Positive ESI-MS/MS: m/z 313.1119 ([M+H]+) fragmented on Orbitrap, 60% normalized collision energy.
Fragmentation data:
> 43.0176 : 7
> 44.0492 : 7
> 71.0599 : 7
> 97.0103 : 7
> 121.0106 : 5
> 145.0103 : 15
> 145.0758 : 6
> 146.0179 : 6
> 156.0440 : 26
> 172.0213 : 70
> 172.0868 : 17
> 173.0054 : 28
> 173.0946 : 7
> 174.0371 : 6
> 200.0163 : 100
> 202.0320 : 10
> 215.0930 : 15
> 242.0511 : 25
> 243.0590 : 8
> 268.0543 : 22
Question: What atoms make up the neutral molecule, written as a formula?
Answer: C16H16N4OS
Question: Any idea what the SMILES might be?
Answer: N(C)(C)C=Nn1c(C)nc2sc(-c3ccccc3)cc2c1=O
Question: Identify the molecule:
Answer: N,N-dimethyl-N'-(2-methyl-4-oxo-6-phenylthieno[2,3-d]pyrimidin-3(4H)-yl)imidoformamide
